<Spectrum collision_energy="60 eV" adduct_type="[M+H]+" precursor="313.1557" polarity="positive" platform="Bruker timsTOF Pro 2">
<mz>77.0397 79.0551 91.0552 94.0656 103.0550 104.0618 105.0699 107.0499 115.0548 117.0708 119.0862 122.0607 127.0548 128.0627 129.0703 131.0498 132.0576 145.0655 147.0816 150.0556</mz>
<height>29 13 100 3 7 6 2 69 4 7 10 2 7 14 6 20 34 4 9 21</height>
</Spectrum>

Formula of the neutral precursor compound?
C18H20N2O3
SMILES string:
O=C(NC1CCc2ccccc2OC1)c1noc2c1CCCC2
Name:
N-(2,3,4,5-tetrahydro-1-benzoxepin-3-yl)-4,5,6,7-tetrahydro-1,2-benzoxazole-3-carboxamide
